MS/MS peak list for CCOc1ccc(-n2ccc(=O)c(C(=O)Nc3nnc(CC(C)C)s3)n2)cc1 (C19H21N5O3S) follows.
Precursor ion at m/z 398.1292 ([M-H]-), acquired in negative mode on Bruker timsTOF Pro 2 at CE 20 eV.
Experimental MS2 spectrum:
159.032 | 2
188.072 | 100
209.050 | 6
215.083 | 18
398.128 | 54
CCS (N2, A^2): 215.3
